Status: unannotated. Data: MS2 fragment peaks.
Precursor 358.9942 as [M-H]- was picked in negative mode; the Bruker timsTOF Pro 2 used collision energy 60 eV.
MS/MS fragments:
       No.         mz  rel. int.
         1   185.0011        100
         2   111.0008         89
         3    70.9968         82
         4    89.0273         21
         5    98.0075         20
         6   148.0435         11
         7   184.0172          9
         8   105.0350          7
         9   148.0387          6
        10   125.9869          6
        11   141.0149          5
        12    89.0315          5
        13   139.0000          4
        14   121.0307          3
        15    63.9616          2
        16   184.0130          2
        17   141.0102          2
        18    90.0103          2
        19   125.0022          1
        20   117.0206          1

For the [M-H]- case the neutral comes to 358.9942 + 1.0073 = 360.0015 Da.
Accurate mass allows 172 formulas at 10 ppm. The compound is C13H13ClN2O4S2 (+2.6 ppm, 8 rings plus double bonds).
Annotated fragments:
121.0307 C7H5O2-, loss of C6H7ClN2O2S2
111.0008 C6H4Cl-, loss of C7H8N2O4S2
105.0350 C7H5O-, loss of C6H7ClN2O3S2
98.0075 C4H4NS-, loss of C9H8ClNO4S
Structure: COC(=O)c1ccc(S(=O)(=O)NCCc2cscn2)cc1Cl (C13H13ClN2O4S2).
